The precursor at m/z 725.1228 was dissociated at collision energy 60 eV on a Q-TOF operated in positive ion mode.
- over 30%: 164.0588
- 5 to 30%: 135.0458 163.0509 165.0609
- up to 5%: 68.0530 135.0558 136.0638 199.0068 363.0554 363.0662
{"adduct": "[2M+H]+", "neutral_mass": "362.0573", "formula": "C16H14N2O6S", "smiles": "O=C1COc2ccc(NS(=O)(=O)c3ccc4c(c3)OCCO4)cc2N1"}
